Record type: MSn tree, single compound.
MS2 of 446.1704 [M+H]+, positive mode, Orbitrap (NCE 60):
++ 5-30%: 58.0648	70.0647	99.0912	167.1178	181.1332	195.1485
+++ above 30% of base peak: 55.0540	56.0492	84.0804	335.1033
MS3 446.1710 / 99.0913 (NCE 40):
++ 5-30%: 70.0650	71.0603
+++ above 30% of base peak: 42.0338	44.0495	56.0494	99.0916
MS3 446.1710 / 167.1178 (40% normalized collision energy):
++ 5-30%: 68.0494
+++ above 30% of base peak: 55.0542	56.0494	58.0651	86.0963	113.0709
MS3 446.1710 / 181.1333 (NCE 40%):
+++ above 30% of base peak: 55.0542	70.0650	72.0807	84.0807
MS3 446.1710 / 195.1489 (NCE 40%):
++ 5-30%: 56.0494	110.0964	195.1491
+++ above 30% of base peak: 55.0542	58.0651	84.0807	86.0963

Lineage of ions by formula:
C20H27F3N3O3S+, minus C15H16F3NO3S gives C5H11N2+
C20H27F3N3O3S+, minus C11H12F3NO2S gives C9H15N2O+
C20H27F3N3O3S+, minus C10H10F3NO2S gives C10H17N2O+
C20H27F3N3O3S+, minus C9H8F3NO2S gives C11H19N2O+
Empirical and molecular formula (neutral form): C20H26F3N3O3S
Report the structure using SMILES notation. O=C1C(N2CCCN(S(=O)(=O)c3ccccc3C(F)(F)F)CC2)CCN1CC1CC1
